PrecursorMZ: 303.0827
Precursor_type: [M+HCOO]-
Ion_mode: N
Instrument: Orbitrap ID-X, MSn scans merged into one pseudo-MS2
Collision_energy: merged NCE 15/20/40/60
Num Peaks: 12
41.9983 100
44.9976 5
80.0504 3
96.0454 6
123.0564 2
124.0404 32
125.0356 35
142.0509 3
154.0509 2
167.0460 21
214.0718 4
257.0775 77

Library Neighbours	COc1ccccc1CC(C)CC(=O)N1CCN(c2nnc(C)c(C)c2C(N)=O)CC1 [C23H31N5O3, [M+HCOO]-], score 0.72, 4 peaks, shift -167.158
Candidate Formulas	C11H12F6 (+0.7 ppm), C10H14N2O6 (-2.7 ppm), C10H17ClF2O3 (+4.1 ppm), C16H12F2O (-4.4 ppm), C9H17F2O4P (+4.8 ppm); 14 CHNOPSFCl formulas within 5 ppm
Formula	C10H14N2O6
Class	Nucleosides, nucleotides, and analogues > Pyrimidine nucleosides
Np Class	Carbohydrates / Nucleosides / Pyrimidine nucleos(t)ides
Name	5-Methyluridine
Smiles	Cc1cn(C2OC(CO)C(O)C2O)c(=O)[nH]c1=O
Reported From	Ctenodiscus crispatus
